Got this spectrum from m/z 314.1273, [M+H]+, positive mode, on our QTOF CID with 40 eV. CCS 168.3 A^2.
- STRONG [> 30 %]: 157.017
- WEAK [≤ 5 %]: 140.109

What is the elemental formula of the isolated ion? C14H21ClN3O3+
Write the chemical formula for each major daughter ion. 157.017 C6H6ClN2O+
Peak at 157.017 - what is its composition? C6H6ClN2O+
To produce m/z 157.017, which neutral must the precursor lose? C8H15NO2
What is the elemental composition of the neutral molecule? C14H20ClN3O3
Structural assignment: Cc1c(Cl)c(C(=O)N2CCCCC2CCC(=O)O)nn1C
